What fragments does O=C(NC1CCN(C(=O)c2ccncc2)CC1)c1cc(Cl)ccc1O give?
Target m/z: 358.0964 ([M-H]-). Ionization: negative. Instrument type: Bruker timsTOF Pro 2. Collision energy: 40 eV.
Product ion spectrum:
mz = np.array([121.0410, 126.9960, 170.0009, 224.0490, 358.0966])
y = np.array([21, 999, 62, 123, 448])
label = ["C6H5N2O-", "C6H4ClO-", "C7H5ClNO2-", "C11H11ClNO2-", "C18H17ClN3O3-"]
Ion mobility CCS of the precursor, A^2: 189.4
